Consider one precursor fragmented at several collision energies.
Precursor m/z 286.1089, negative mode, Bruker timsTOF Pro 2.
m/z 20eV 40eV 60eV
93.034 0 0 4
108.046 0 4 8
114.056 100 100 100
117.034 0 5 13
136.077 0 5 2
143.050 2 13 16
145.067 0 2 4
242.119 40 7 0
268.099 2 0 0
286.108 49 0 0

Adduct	[M-H]-
Formula	C16H17NO4
Smiles	O=C(O)C1CCCN1C(=O)CCc1cc2ccccc2o1
